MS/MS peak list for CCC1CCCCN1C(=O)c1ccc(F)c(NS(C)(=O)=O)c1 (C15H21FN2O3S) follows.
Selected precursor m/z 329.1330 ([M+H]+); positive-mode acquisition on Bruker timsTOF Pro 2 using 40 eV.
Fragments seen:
109.033 / 3; 111.049 / 3; 112.113 / 2 "C7H14N+"; 137.028 / 42; 154.055 / 5; 167.062 / 3 "C8H8FN2O+"; 188.018 / 2 "C7H7FNO2S+"; 216.013 / 100 "C8H7FNO3S+"; 218.010 / 7; 250.148 / 14 "C14H19FN2O+"; 329.133 / 2 "C15H22FN2O3S+"
Ion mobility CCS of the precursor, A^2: 173.9
